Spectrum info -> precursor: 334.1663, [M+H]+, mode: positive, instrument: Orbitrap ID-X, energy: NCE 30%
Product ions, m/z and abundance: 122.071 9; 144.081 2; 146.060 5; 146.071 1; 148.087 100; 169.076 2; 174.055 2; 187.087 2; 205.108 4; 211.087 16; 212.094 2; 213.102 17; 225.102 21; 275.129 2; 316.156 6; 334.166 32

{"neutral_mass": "333.1590", "formula": "C19H19N5O", "precursor_ion": "C19H20N5O+", "fragments": "225.102 C14H13N2O+; 213.102 C13H13N2O+; 211.087 C13H11N2O+; 148.087 C8H10N3+; 122.071 C6H8N3+", "groups": "amide, benzene ring, pyridine", "smiles": "c1ccc2ccnc(C(=O)N(C)C3CN(c4ccc(C)nn4)C3)c2c1"}
